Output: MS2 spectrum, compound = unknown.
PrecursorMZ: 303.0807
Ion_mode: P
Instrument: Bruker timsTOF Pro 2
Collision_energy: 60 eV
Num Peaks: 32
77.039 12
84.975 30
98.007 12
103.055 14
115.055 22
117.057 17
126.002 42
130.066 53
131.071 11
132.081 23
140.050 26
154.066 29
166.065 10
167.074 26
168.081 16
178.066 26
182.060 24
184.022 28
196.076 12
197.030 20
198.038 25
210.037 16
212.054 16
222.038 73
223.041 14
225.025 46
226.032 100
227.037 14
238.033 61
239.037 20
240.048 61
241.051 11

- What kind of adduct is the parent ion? [M+H]+
- what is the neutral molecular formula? C15H14N2O3S
- SMILES: Cc1nscc1C(=O)N1CCC(C(=O)O)c2ccccc21
- Which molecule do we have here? 1-(3-methyl-1,2-thiazole-4-carbonyl)-1,2,3,4-tetrahydroquinoline-4-carboxylic acid
